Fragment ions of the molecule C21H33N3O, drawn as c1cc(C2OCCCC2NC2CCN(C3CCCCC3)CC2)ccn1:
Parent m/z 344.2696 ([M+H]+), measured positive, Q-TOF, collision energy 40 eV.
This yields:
[
(82.0655 26)
(83.0861 146)
(84.0816 397)
(138.1282 354)
(162.0924 30)
(164.1438 49)
(166.1596 1000)
]
CCS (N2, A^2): 180.4
